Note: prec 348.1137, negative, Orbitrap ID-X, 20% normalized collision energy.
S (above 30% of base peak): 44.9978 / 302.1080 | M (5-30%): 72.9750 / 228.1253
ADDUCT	[M+HCOO]-
FORMULA	C14H17N5OS
GROUPS	amide; thioether; benzene ring; pyrimidine
SMILES	CC(NC(=O)CSc1nc(N)cc(N)n1)c1ccccc1
